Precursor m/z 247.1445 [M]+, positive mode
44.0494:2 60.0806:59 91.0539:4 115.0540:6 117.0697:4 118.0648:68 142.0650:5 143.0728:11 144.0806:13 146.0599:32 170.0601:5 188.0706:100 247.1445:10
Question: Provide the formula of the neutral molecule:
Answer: C14H19N2O2+
Question: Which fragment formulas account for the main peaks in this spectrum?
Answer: 188.0706 C11H10NO2+, 170.0601 C11H8NO+, 144.0806 C10H10N+, 143.0728 C10H9N+, 142.0650 C10H8N+, 118.0648 C8H8N+, 115.0540 C9H7+, 60.0806 C3H10N+
Question: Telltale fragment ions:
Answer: 60.0806 = protonated trimethylamine
Question: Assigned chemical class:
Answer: Amino acids, peptides, and analogues
Question: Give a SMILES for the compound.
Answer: [N+](C)(C)(C)C(Cc1c[nH]c2ccccc12)C(=O)O
Question: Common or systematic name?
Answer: Hypaphorine
Question: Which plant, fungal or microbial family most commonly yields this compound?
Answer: Fabaceae
Question: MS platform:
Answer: Orbitrap ID-X
Question: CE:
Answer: stepped or merged NCE 15/20/60
